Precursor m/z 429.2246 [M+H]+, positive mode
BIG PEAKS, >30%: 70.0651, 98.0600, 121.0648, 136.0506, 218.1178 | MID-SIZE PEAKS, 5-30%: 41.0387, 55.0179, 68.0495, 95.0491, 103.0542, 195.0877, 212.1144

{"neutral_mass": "428.2172", "formula": "C21H28N6O4", "fragments": "218.1178 C13H16NO2+; 98.0600 C5H8NO+; 70.0651 C4H8N+", "smiles": "CNC(=O)Cn1nc(NC(=O)NC(C)c2ccc(OCC(=O)NC3CC3)cc2)cc1C", "instrument": "Orbitrap ID-X, MSn scans merged into one pseudo-MS2", "collision_energy": "merged NCE 15/20/40/60"}
